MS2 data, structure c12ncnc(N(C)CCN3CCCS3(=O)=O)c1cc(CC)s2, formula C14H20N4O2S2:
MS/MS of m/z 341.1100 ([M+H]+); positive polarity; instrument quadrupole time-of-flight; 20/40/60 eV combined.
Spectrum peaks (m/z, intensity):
LARGE, >30%: 341.111 [C14H21N4O2S2+] 249.117 [C12H17N4S+] 220.091 [C11H14N3S+]. MEDIUM, 5-30%: 207.083 206.075 [C10H12N3S+] 205.067 194.075 [C9H12N3S+] 192.060 [C9H10N3S+] 179.058 164.041 [C8H8N2S+] 148.043 [C5H10NO2S+]. SMALL, <5%: 190.044 [C9H8N3S+].
Collision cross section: 171.6
